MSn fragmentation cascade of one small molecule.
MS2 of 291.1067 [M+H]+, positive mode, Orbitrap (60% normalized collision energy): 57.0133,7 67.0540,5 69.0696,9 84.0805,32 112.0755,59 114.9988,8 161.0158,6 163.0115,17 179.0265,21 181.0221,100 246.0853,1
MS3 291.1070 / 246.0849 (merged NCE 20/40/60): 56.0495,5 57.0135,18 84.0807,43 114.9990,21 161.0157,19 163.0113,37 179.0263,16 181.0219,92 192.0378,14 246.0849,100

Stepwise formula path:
C11H14F3N4O2+, minus CH3NO gives C10H11F3N3O+
State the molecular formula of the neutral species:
C11H13F3N4O2
Write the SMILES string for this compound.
NC(=O)C1CCCN(C(=O)c2cc(C(F)(F)F)[nH]n2)C1
Library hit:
1-[3-(trifluoromethyl)-1H-pyrazole-5-carbonyl]piperidine-3-carboxamide
